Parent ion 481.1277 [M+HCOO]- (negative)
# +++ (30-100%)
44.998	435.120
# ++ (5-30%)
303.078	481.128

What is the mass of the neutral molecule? 436.1289
So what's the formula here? C22H25ClO7
Class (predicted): Benzene and substituted derivatives / Diphenylmethanes
Propose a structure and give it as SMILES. CCOc1ccc(Cc2cc(C34OCC(CO)(O3)C(O)C(O)C4O)ccc2Cl)cc1
Name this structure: Ertugliflozin
Instrument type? Orbitrap ID-X
Which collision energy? 15% (normalized)
